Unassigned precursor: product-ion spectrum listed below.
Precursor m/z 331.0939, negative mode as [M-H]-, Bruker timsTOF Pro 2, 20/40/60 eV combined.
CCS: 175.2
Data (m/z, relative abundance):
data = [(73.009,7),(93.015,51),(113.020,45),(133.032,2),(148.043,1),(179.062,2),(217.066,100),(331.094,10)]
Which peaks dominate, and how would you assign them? 217.066 C8H13N2O3S-, 113.020 C6H3F2-, 93.015 C6H2F-. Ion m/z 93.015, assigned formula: C6H2F-. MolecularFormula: C14H18F2N2O3S. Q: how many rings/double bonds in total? 6. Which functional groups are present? amide; sulfonamide; benzene ring; aryl fluoride. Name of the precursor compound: 2,6-difluoro-N-{2-[(1-methylcyclopropyl)methanesulfonamido]ethyl}benzamide. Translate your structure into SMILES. CC1(CS(=O)(=O)NCCNC(=O)c2c(F)cccc2F)CC1.
